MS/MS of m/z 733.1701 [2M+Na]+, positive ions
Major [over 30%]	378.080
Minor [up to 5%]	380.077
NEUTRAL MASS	355.0899
FORMULA	C16H16ClF2N3O2
INSTRUMENT	Bruker timsTOF Pro 2
COLLISION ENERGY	20/40/60 eV combined
CCS	259.0
